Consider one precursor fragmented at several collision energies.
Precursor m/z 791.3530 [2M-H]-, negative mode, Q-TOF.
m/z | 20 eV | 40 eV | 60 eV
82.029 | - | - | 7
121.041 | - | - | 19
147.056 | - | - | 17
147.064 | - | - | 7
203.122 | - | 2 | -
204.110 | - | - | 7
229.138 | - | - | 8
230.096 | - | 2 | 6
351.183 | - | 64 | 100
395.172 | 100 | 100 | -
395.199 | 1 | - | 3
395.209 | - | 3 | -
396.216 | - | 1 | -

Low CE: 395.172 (C21H23N4O4-) most intense. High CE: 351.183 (C20H23N4O2-) most intense.
FORMULA: C21H24N4O4
SMILES: CCc1ccccc1NC(=O)CN1CCN(C(=O)c2ccc(C(=O)O)nc2)CC1
